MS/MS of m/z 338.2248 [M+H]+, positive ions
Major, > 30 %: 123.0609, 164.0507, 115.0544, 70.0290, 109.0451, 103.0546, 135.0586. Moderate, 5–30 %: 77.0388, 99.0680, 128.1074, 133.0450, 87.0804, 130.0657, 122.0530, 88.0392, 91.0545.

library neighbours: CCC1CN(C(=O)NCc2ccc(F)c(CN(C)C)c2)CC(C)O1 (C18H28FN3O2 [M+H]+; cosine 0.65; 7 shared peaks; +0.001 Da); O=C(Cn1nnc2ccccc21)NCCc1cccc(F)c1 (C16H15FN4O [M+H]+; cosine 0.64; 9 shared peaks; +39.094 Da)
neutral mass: 337.2166
candidate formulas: C18H28FN3O2 (+2.9 ppm), C13H29ClFN7 (+5.4 ppm), C13H31N5O3S (+8.2 ppm); 18 CHNOPSFCl formulas within 10 ppm
formula: C18H28FN3O2
fragments: 164.0507 C9H7FNO+; 123.0609 C8H8F+; 115.0544 C9H7+; 109.0451 C7H6F+; 70.0290 C3H4NO+
name: N-({3-[(dimethylamino)methyl]-4-fluorophenyl}methyl)-2-ethyl-2-methylmorpholine-4-carboxamide
smiles: CCC1(C)CN(C(=O)NCc2ccc(F)c(CN(C)C)c2)CCO1
instrument: Bruker timsTOF Pro 2
collision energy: 60 eV
ccs: 179.8
